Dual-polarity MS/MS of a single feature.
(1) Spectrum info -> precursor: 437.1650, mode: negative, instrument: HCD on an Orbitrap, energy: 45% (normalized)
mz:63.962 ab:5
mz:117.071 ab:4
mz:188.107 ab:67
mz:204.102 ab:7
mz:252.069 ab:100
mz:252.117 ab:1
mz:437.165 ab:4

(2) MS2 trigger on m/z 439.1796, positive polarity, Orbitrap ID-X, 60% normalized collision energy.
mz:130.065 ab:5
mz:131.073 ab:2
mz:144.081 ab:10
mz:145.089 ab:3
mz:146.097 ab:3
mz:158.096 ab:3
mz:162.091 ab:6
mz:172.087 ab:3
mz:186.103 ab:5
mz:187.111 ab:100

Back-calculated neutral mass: 438.1723 from 437.1650 as [M-H]-; 438.1723 from 439.1796 as [M+H]+.
1. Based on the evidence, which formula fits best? C23H26N4O3S
2. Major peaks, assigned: from the [M-H]- precursor, 252.069 C12H14NO3S-, 188.107 C12H14NO-, 117.071 C9H9-, 63.962 O2S-
3. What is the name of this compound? 3-acetyl-N-[3-(3,5-dimethylphenyl)-1H-pyrazol-5-yl]-2,3,4,5-tetrahydro-1H-3-benzazepine-7-sulfonamide
4. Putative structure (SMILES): CC(=O)N1CCc2ccc(S(=O)(=O)Nc3cc(-c4cc(C)cc(C)c4)[nH]n3)cc2CC1
